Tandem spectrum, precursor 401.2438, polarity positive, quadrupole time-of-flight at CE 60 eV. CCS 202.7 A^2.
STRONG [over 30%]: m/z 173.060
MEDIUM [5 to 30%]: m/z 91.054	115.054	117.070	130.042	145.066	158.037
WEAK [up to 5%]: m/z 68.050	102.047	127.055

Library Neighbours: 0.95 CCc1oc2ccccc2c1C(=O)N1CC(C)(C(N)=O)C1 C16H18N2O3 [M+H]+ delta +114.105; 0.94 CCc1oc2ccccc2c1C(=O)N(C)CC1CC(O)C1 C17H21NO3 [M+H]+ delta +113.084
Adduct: [M+H]+
Neutral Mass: 400.2362
Formula: C23H32N2O4
Rdbe: 9
Groups: amide; alcohol; benzene ring; pyrrolidine; furan
Name: rac-2-ethyl-N-[(3R,4R)-1-(3-ethyl-2-methylpentanoyl)-4-hydroxypyrrolidin-3-yl]-1-benzofuran-3-carboxamide
Smiles: c1cccc2oc(CC)c(C(=O)NC3CN(C(=O)C(C)C(CC)CC)CC3O)c12
